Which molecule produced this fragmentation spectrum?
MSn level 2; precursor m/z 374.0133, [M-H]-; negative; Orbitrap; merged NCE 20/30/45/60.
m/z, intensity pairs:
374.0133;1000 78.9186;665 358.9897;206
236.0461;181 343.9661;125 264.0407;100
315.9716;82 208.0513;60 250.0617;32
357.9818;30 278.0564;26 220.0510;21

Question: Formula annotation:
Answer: C16H14BrN3O3
Question: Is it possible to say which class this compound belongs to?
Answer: Benzodiazines
Question: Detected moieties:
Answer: phenol, methoxy, aniline nitrogen, benzene ring, pyrimidine, aryl bromide
Question: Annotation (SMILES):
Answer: COc1cc2ncnc(Nc3ccc(O)c(Br)c3)c2cc1OC
Question: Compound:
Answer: WHI-P154
